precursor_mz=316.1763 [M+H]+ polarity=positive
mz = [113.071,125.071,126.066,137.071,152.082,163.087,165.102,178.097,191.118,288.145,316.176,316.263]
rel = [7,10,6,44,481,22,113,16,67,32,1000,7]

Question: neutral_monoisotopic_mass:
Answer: 315.1695
Question: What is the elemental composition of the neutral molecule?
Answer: C16H21N5O2
Question: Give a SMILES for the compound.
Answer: CCOc1cccc(N2CCN(c3nccc(OC)n3)CC2)n1
Question: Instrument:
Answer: Orbitrap ID-X
Question: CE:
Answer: NCE 20%
